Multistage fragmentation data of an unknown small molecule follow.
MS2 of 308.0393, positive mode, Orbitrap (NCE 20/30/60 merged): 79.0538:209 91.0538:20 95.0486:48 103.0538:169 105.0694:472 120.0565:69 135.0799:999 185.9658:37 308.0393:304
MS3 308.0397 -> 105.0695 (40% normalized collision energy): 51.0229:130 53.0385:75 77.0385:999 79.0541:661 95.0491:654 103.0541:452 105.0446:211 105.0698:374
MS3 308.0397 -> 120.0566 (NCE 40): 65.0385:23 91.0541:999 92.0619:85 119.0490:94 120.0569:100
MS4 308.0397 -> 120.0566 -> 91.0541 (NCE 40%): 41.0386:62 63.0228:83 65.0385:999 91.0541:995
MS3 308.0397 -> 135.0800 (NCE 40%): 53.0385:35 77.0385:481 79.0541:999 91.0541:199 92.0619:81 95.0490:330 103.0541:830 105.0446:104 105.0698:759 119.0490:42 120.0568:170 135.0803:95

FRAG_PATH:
C13H15BrN3O+ -(C5H6BrN3O)-> C8H9+
C13H15BrN3O+ -(C7H9BrO)-> C6H6N3+
C13H15BrN3O+ -(C4H4BrN3)-> C9H11O+
Adduct	[M+H]+
Formula	C13H14BrN3O
Smiles	COc1cccc(CCNc2ncc(Br)cn2)c1
